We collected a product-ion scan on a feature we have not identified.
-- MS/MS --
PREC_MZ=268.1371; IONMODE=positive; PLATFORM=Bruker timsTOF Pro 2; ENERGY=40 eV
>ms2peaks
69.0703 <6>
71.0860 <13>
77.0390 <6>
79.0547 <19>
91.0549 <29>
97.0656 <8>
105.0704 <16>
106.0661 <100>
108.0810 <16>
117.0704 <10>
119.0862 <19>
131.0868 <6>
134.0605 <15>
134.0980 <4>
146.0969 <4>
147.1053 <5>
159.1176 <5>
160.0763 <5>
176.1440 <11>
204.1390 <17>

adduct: [M+H]+
formula: C14H21NO2S
smiles: CCC(CC)C(=O)Nc1cccc(CS(C)=O)c1
